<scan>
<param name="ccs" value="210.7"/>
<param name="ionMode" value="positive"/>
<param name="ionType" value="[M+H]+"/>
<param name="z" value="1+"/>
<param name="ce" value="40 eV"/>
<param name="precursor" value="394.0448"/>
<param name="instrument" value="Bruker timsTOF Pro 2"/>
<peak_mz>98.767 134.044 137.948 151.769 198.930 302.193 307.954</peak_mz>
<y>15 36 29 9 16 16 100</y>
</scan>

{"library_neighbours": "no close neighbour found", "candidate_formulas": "C14H12Cl2F3N5O (+1.1 ppm), C10H18F2N3O5PS2 (-4.7 ppm), C14H18Cl2N3O4P (-9.3 ppm); 206 CHNOPSFCl formulas within 10 ppm", "formula": "C14H12Cl2F3N5O", "name": "1-[1-(3,5-dichloropyridin-2-yl)-5-(trifluoromethyl)-1H-pyrazole-4-carbonyl]piperazine", "smiles": "O=C(c1cnn(-c2ncc(Cl)cc2Cl)c1C(F)(F)F)N1CCNCC1"}
